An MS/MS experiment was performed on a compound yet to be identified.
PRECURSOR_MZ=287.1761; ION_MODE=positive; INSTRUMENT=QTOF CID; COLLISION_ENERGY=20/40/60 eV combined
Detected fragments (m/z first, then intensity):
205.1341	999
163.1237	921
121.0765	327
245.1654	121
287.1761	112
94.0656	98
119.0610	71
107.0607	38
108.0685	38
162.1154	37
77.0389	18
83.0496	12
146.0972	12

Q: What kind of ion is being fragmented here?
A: [M+H]+
Q: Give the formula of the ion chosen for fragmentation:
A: C17H23N2O2+
Q: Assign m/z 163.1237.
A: C10H15N2+
Q: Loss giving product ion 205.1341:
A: C5H6O
Q: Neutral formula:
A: C17H22N2O2
Q: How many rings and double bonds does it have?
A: 8
Q: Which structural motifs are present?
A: amide, benzene ring
Q: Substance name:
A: 1-(5-cyclobutanecarbonyl-3-methyl-2,3,4,5-tetrahydro-1H-1,5-benzodiazepin-1-yl)ethan-1-one
Q: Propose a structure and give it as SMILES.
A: CC(=O)N1CC(C)CN(C(=O)C2CCC2)c2ccccc21
